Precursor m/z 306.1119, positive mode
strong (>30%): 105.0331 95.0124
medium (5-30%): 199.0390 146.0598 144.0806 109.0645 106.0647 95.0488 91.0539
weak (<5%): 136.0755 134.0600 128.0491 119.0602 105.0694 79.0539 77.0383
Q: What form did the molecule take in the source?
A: [M+H]+
Q: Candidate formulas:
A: C9H21F2N3O2S2 (+1.0 ppm), C19H15NO3 (-1.9 ppm), C9H21FNO7P (+2.2 ppm); 23 CHNOPSFCl formulas within 5 ppm
Q: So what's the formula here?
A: C19H15NO3
Q: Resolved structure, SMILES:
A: Cc1cccc(NC(=O)c2ccc(C(=O)c3ccccc3)o2)c1
Q: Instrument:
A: Orbitrap ID-X
Q: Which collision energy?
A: NCE 60
